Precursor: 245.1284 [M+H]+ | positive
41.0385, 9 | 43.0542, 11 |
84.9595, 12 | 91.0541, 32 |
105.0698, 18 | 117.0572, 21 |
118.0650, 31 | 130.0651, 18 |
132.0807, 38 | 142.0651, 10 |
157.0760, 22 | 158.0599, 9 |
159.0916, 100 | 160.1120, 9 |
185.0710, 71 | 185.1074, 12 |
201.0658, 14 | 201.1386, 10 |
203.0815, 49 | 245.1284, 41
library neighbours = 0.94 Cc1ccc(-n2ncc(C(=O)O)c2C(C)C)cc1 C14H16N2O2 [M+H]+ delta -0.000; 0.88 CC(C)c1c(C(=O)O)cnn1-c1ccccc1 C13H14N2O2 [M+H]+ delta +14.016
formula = C14H16N2O2
fragments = 203.0815 C11H11N2O2+; 201.0658 C11H9N2O2+; 185.1074 C12H13N2+; 185.0710 C11H9N2O+; 159.0916 C10H11N2+; 157.0760 C10H9N2+; 91.0541 C7H7+; 43.0542 C3H7+
neutral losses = C3H6 (propene) to 203.0815
smiles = Cc1ccccc1-n1ncc(C(=O)O)c1C(C)C
instrument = Orbitrap ID-X
collision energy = 45% (normalized)
